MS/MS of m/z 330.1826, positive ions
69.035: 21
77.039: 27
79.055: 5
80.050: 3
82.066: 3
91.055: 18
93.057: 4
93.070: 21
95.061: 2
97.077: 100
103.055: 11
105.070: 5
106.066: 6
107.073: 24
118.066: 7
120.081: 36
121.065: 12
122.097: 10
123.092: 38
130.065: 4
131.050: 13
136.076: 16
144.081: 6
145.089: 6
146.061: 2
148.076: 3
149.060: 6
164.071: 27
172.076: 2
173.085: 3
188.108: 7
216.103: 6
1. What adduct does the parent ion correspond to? [M+H]+
2. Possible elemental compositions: C15H24FN3O4 (+0.7 ppm), C11H23N9OS (+2.1 ppm), C18H23N3O3 (+4.2 ppm); 34 CHNOPSFCl formulas within 10 ppm
3. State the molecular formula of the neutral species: C18H23N3O3
4. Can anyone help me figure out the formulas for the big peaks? 164.071 C9H10NO2+, 123.092 C7H11N2+, 120.081 C8H10N+, 107.073 C7H9N+, 97.077 C5H9N2+, 93.070 C7H9+, 77.039 C6H5+, 69.035 C4H5O+
5. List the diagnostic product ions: 77.039 = phenyl
6. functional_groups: carboxylic acid, amide, benzene ring, pyrazole
7. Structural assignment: Cc1cc(C)n(C(C)CC(=O)Nc2cc(C(=O)O)c(C)cc2C)n1
8. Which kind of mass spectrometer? Bruker timsTOF Pro 2
9. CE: 60 eV
